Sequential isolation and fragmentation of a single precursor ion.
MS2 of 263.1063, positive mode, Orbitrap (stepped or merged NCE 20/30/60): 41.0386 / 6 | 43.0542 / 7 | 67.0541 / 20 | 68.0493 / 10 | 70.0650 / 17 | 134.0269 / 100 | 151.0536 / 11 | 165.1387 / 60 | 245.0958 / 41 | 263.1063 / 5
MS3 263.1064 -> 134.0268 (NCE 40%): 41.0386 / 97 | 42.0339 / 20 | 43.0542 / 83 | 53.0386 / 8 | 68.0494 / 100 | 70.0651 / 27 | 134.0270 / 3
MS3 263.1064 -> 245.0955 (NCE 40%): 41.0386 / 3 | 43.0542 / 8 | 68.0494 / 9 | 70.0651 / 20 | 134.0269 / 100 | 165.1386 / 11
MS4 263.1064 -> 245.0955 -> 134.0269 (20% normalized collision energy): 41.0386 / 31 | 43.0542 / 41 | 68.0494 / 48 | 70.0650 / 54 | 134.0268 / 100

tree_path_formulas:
C10H19N2O4S+ -(C6H11NO2)-> C4H8NO2S+
C10H19N2O4S+ -(H2O)-> C10H17N2O3S+ -(C6H9NO)-> C4H8NO2S+
adduct	[M+H]+
formula	C10H18N2O4S
smiles	O=C(O)C1CCC(NS(=O)(=O)N2CCCC2)C1
